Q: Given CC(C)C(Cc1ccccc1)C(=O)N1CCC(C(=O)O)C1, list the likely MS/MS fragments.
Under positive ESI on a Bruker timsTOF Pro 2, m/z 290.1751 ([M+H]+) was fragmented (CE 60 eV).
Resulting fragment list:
mz,intensity
77.040,2
79.055,3
91.055,100
98.061,7
103.055,4
105.071,14
116.072,5
